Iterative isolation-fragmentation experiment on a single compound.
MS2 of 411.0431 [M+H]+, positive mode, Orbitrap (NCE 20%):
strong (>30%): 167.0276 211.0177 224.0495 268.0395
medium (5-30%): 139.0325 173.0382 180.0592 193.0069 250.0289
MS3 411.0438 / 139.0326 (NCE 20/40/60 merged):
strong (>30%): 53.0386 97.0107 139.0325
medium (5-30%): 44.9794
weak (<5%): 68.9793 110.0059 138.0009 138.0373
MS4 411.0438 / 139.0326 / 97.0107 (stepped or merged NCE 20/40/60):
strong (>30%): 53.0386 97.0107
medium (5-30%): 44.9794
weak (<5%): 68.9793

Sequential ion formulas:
C15H15N4O6S2+, minus C9H8N2O6S gives C6H7N2S+, minus CH2N2 gives C5H5S+
Formula: C15H14N4O6S2
Class: Organoheterocyclic compounds > Lactams > Beta lactams
Smiles: Nc1nc(C(=CCC(=O)O)C(=O)NC2C(=O)N3C(C(=O)O)=CCSC23)cs1
Name: ceftibuten
